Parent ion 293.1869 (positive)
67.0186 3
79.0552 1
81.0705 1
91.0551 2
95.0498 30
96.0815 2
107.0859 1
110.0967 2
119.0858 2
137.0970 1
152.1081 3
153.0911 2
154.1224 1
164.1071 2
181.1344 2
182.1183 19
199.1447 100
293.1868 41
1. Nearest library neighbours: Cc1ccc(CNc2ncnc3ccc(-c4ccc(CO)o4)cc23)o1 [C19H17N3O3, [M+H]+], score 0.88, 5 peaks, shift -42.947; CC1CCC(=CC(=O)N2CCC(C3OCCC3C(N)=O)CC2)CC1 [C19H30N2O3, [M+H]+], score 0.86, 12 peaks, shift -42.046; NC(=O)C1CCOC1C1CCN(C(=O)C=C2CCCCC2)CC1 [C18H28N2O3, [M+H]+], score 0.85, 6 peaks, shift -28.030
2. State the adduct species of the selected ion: [M+H]+
3. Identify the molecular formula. C16H24N2O3
4. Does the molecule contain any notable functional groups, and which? amide, piperidine
5. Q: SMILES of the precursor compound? C(C(=O)N1CCC(C2OCCC2C(N)=O)CC1)=C1CCC1
6. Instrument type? Bruker timsTOF Pro 2
7. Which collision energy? stepped 20/40/60 eV
8. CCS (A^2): 169.3
